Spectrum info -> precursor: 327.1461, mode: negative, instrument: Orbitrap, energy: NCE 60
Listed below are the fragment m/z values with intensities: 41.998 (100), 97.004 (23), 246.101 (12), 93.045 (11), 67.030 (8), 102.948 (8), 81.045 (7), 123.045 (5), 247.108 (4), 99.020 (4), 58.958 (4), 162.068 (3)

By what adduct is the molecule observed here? [M-H]-. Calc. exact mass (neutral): 328.1535. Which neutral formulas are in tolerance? C17H20N4O3 (-0.5 ppm), C16H28Cl2F2 (-0.7 ppm), C14H24ClF3N2O (+1.4 ppm), C16H24O7 (+3.6 ppm); 23 CHNOPSFCl formulas within 5 ppm. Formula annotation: C17H20N4O3. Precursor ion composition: C17H19N4O3-. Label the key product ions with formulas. 246.101 C13H14N2O3-; 97.004 C3HN2O2-; 93.045 C5H5N2-; 67.030 C3H3N2-; 41.998 CNO-. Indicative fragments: 41.998 = cyanate. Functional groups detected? imide; methoxy; urea; benzene ring; imidazole. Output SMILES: C(Cc1cccc(OC)c1)CN1C(=O)NC(Cc2cnc[nH]2)C1=O.
